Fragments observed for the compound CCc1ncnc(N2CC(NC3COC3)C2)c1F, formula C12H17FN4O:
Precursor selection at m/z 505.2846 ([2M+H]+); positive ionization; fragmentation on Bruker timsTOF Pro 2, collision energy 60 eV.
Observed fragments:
(81.0581 12)|(83.0620 13) C4H7N2+|(109.0782 14)|(125.0509 42) C6H6FN2+|(149.1085 11)|(154.0777 100) C7H9FN3+|(159.1156 10)|(165.0708 21)|(166.0757 11) C8H9FN3+|(168.0932 46) C8H11FN3+
CCS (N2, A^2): 230.2
